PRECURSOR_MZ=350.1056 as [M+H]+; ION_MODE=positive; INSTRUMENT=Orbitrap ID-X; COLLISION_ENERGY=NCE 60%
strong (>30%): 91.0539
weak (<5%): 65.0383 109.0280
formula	C17H19NO5S
diagnostic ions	91.0539 = benzyl/tropylium
smiles	CCOc1ccc(S(=O)(=O)N(C)Cc2ccccc2)cc1C(=O)O
name	5-[benzyl(methyl)sulfamoyl]-2-ethoxybenzoic acid
